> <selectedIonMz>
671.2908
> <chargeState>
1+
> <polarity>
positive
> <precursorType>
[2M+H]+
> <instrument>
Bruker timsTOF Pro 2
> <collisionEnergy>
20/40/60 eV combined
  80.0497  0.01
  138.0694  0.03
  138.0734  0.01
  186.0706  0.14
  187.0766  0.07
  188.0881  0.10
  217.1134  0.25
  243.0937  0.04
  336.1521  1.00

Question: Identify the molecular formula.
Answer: C20H18FN3O
Question: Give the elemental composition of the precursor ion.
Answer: C40H37F2N6O2+
Question: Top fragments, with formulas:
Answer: 217.1134 C13H14FN2+; 186.0706 C12H9FN+; 138.0694 C8H9FN+
Question: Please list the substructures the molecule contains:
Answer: urea; benzene ring; pyridine; aryl fluoride
Question: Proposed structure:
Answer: CN(C(=O)Nc1ccccc1)C(c1ccc(F)cc1)c1cccnc1
